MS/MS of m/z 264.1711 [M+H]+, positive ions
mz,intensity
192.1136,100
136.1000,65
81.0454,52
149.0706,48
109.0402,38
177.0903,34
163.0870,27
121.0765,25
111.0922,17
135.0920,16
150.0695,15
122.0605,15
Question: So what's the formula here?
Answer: C14H21N3O2
Question: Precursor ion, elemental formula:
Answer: C14H22N3O2+
Question: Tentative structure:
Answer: COCC1CCN1C(=O)c1cnc(C(C)(C)C)nc1
Question: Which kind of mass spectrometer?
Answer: Bruker timsTOF Pro 2
Question: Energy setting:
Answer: 40 eV
Question: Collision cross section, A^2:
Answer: 164.6
